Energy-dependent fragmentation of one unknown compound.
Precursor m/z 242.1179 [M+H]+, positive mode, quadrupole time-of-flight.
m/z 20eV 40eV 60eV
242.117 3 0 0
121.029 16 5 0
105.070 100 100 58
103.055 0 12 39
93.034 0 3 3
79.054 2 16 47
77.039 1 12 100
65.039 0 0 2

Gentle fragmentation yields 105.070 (C8H9+) as the main ion, while stronger fragmentation makes 77.039 (C6H5+) the main ion.
FRAGMENTS	121.029 C7H5O2+; 105.070 C8H9+; 103.055 C8H7+; 79.054 C6H7+; 77.039 C6H5+
FORMULA	C15H15NO2
SMILES	Cc1ccc(CNC(=O)c2cccc(O)c2)cc1
